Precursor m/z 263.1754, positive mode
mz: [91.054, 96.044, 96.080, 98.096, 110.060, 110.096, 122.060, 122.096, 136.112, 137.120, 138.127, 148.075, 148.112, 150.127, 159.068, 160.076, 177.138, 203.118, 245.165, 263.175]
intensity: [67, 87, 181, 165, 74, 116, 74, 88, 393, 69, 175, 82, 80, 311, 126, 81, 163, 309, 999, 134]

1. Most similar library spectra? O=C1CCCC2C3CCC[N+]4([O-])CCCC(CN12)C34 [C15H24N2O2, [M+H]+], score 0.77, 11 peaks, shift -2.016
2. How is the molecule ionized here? [M+H]+
3. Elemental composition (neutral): C15H22N2O2
4. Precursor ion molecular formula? C15H23N2O2+
5. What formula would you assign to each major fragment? 245.165 C15H21N2O+; 203.118 C12H15N2O+; 177.138 C11H17N2+; 150.127 C10H16N+; 138.127 C9H16N+; 136.112 C9H14N+; 98.096 C6H12N+; 96.080 C6H10N+
6. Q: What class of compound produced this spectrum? Lupin alkaloids / Matrine alkaloids
7. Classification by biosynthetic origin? Alkaloids; Lysine alkaloids; Quinolizidine alkaloids
8. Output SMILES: C12C3CCC[N+]1([O-])CCCC2C1CC=CC(=O)N1C3
9. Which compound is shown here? Oxysophocarpine
10. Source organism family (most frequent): Fabaceae
11. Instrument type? Orbitrap ID-X
12. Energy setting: NCE 60
